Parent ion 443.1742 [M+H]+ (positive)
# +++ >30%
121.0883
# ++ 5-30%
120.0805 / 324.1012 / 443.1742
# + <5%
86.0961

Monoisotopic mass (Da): 442.1675
Molecular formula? C22H26N4O4S
In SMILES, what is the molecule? Cc1ccc(N(C)S(=O)(=O)c2cc(-c3[nH]ncc3C(=O)N3CCCCC3)oc2C)cc1
Identified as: N,2-DIMETHYL-N-(4-METHYLPHENYL)-5-[4-(PIPERIDINE-1-CARBONYL)-1H-PYRAZOL-5-YL]FURAN-3-SULFONAMIDE
MS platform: Orbitrap ID-X
Which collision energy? 20% (normalized)
